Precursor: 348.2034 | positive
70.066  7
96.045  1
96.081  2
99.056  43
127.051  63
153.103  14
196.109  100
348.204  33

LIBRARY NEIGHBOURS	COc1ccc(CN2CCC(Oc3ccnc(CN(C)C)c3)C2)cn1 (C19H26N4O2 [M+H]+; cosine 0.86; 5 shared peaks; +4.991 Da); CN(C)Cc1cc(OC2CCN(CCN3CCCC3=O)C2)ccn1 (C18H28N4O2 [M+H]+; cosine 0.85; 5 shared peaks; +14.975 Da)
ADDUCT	[M+H]+
NEUTRAL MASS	347.1957
FORMULA	C17H25N5O3
FRAGMENTS	196.109 C9H14N3O2+, 127.051 C5H7N2O2+, 99.056 C4H7N2O+
SMILES	c1cc(OC2CCN(CCN3C(=O)CNC3=O)C2)cc(CN(C)C)n1
INSTRUMENT	Bruker timsTOF Pro 2
COLLISION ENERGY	20/40/60 eV combined
CCS	183.4
